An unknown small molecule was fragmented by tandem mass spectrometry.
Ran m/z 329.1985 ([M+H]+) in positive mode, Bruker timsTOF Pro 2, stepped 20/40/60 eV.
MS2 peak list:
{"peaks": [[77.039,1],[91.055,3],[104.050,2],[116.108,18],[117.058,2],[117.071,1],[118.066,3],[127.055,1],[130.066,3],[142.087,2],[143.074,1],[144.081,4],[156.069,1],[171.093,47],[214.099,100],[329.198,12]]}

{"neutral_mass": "328.1899", "precursor_ion": "C18H25N4O2+", "formula": "C18H24N4O2", "rdbe": "9", "groups": "urea, benzene ring, morpholine, pyrazole", "smiles": "C1COC(C)(C)CN1C(=O)NCCc1ccn(-c2ccccc2)n1"}
